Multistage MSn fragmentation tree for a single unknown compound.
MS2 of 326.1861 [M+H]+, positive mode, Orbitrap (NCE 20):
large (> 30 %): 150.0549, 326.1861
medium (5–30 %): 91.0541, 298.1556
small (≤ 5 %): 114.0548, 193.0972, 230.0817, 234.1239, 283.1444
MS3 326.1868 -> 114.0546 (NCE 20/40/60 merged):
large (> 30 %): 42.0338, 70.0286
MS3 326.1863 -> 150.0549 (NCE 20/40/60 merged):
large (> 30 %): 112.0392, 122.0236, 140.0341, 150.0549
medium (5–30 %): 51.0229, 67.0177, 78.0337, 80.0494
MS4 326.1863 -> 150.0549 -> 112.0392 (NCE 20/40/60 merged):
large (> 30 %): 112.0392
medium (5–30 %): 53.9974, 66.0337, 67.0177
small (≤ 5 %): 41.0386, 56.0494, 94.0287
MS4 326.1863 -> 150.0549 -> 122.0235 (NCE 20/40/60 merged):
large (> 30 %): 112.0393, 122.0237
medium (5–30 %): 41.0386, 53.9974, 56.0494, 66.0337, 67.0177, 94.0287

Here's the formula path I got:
C19H24N3O2+ -(C11H16N2)-> C8H8NO2+ -(C3H2)-> C5H6NO2+
C19H24N3O2+ -(C11H16N2)-> C8H8NO2+ -(C2H4)-> C6H4NO2+
formula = C19H23N3O2
smiles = CCOc1ncccc1C(=O)N1CCN(Cc2ccccc2)CC1
